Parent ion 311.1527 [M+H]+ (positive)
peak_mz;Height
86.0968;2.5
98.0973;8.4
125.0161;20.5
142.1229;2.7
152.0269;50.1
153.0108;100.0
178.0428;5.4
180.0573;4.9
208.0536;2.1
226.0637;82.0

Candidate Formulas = C16H23ClN2O2 (+2.0 ppm), C9H20ClFN8O (+7.0 ppm), C13H23FO7 (+8.5 ppm); 33 CHNOPSFCl formulas within 10 ppm
Formula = C16H23ClN2O2
Diagnostic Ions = 125.0161 = chlorobenzyl
Smiles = Cc1cc(Cl)ccc1C(=O)NC(CO)CN1CCCCC1
Instrument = Bruker timsTOF Pro 2
Collision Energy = 40 eV
Ccs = 175.9
